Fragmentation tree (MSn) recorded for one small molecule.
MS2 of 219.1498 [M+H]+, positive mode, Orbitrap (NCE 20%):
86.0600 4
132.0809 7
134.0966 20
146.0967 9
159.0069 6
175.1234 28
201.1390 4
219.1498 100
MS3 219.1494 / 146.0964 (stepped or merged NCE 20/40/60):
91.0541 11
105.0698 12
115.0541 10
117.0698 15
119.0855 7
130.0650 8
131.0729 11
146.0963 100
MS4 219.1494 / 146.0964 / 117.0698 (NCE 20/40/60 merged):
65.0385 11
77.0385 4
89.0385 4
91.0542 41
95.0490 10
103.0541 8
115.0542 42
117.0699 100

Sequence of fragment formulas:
C13H19N2O+, minus C3H7NO gives C10H12N+, minus CH3N gives C9H9+
What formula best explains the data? C13H18N2O
Deduced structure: OC1CNCC1N1CCc2ccccc2C1
